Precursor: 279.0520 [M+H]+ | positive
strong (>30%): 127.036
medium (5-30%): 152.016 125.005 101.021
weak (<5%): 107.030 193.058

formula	C12H8F2N4S
smiles	Fc1cc(F)cc(CSc2ncnc3[nH]cnc23)c1
instrument	Bruker timsTOF Pro 2
collision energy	40 eV
ccs	162.5
